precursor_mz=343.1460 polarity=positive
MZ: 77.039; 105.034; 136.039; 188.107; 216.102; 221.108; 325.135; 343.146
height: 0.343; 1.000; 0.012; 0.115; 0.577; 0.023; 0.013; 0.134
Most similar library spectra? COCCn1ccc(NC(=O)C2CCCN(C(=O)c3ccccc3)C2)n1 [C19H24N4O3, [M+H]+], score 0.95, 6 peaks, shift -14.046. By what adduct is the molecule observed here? [M+H]+. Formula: C19H19FN2O3. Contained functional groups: amide; phenol; benzene ring; piperidine; aryl fluoride. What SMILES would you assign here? O=C(Nc1ccc(O)cc1F)C1CCCN(C(=O)c2ccccc2)C1. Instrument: Bruker timsTOF Pro 2. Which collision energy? stepped 20/40/60 eV. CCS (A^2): 181.7.
